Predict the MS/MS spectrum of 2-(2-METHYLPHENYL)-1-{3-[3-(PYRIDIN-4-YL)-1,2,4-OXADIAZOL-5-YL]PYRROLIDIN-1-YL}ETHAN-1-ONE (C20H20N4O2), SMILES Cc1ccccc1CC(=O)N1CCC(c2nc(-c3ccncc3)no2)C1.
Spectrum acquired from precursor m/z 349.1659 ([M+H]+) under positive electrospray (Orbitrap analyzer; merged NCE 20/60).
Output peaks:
MZ height label
105.0443 7 C6H5N2+
105.0695 17 C8H9+
120.0553 4 C6H6N3+
121.0392 61 C6H5N2O+
161.0581 3 C8H7N3O+
174.0661 8 C9H8N3O+
217.1082 4 C11H13N4O+
349.1652 100 C20H21N4O2+
